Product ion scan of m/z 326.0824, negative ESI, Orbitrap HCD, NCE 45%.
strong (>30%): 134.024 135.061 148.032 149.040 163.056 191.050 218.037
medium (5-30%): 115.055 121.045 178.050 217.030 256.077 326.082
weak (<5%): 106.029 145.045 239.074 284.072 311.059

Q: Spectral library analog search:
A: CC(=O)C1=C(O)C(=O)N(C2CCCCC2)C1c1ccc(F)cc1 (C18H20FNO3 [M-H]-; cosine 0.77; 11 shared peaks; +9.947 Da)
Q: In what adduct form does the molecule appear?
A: [M-H]-
Q: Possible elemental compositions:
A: C11H11F2N7O3 (+1.6 ppm), C9H13F4N7S (+2.3 ppm), C16H14ClN5O (+3.0 ppm), C18H14FNO4 (-3.1 ppm), C16H22ClNS2 (+4.5 ppm); 33 CHNOPSFCl formulas within 5 ppm
Q: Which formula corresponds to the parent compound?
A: C18H14FNO4
Q: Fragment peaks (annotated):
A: 311.059 C17H10FNO4-; 178.050 C9H8NO3-; 135.061 C9H8F-; 134.024 C7H4NO2-; 121.045 C8H6F-; 106.029 C6H4NO-
Q: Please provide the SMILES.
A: C1(O)=C(C(C)=O)C(c2cccc(F)c2)N(c2ccc(O)cc2)C1=O
